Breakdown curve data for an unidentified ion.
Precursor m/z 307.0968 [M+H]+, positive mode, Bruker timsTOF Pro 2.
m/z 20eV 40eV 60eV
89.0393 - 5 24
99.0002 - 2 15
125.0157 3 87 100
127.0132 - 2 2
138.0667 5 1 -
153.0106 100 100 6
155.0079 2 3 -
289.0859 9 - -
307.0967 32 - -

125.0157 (C7H6Cl+) becomes the base peak at high energy, while 153.0106 (C8H6ClO+) holds that role at low energy.
{"fragments": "153.0106 C8H6ClO+; 125.0157 C7H6Cl+; 89.0393 C7H5+", "formula": "C14H15ClN4O2", "smiles": "Cc1ccc(Cl)cc1C(=O)NC1CCOC1c1ncn[nH]1", "name": "5-chloro-2-methyl-N-[(2R,3S)-2-(1H-1,2,4-triazol-5-yl)oxolan-3-yl]benzamide"}
